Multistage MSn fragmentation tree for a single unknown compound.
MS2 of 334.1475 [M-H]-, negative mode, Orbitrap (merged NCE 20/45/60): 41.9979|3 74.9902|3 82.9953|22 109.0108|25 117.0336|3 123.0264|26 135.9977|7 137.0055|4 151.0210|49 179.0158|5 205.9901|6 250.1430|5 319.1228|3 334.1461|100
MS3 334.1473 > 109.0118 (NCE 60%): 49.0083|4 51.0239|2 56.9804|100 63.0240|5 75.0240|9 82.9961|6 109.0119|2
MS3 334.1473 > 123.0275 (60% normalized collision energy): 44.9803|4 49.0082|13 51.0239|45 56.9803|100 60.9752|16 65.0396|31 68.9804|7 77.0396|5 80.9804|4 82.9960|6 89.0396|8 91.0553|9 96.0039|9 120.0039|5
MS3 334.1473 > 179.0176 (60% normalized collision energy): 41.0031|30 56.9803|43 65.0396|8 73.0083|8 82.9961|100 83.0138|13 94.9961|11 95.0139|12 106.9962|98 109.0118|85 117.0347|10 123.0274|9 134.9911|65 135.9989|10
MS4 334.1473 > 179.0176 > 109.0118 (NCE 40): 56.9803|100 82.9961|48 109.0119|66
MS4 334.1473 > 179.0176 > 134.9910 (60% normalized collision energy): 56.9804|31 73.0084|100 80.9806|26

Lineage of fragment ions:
C18H24NO3S- -(C12H19NO3)-> C6H5S-
C18H24NO3S- -(C11H17NO3)-> C7H7S-
C18H24NO3S- -(C9H17NO)-> C9H7O2S- -(C3H2O2)-> C6H5S-
C18H24NO3S- -(C9H17NO)-> C9H7O2S- -(C2H4O)-> C7H3OS-
Suggest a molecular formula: C18H25NO3S. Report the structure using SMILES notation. CCCCC(CC)CN1C(=O)C(O)=C(C(C)=O)C1c1cccs1.
